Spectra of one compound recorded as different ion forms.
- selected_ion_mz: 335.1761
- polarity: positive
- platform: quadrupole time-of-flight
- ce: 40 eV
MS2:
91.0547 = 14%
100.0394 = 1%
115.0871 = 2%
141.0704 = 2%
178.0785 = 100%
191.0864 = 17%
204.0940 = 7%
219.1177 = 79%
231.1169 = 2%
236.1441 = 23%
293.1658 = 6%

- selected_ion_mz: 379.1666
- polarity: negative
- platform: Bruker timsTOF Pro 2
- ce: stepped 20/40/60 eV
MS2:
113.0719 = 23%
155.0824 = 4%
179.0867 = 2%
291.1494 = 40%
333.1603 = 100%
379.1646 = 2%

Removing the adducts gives 334.1688 from 335.1761 as [M+H]+, 334.1684 from 379.1666 as [M+HCOO]-.
{"formula": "C21H22N2O2", "fragments": "from the [M+HCOO]- precursor, 333.1603 C21H21N2O2-; 291.1494 C19H19N2O-; 155.0824 C7H11N2O2-; 113.0719 C5H9N2O-", "name": "2-acetamido-N-({tetracyclo[6.6.2.0^{2,7}.0^{9,14}]hexadeca-2,4,6,9,11,13-hexaen-15-yl}methyl)acetamide", "smiles": "c12ccccc1C1c3ccccc3C2CC1CNC(=O)CNC(C)=O"}
